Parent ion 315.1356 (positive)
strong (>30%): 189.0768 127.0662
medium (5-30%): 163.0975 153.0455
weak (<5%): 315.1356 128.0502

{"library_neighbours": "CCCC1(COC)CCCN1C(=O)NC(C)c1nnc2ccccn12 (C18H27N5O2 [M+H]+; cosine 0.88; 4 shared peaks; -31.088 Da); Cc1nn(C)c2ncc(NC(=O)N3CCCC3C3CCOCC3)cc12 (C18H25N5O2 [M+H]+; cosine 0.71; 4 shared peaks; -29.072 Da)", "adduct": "[M+H]+", "neutral_mass": "314.1291", "formula": "C15H15FN6O", "smiles": "c1(CNC(=O)Nc2cnc3c(c2)c(C)nn3C)ncccc1F", "instrument": "Orbitrap ID-X", "collision_energy": "NCE 15%"}
